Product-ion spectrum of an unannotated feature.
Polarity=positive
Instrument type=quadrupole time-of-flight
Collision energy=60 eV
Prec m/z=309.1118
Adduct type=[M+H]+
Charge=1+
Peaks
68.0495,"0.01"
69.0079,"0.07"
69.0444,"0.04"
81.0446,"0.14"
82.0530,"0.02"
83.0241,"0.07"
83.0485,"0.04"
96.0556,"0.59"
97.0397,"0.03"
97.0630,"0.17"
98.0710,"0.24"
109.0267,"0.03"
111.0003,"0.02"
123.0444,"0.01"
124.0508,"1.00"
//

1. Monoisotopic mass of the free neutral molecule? 308.1040
2. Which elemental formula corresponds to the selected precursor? C14H18ClN4O2+
3. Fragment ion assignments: 124.0508 C5H6N3O+; 98.0710 C4H8N3+; 96.0556 C4H6N3+
4. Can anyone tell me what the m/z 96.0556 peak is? C4H6N3+
5. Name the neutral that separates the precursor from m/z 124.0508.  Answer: C9H12ClNO
6. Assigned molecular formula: C14H17ClN4O2
7. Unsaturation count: 8
8. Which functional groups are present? urea, benzene ring, pyrazole, aryl chloride
9. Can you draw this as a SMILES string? CC(CNC(=O)Nc1ccn(C)n1)Oc1ccc(Cl)cc1
10. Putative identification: 1-[2-(4-chlorophenoxy)propyl]-3-(1-methyl-1H-pyrazol-3-yl)urea
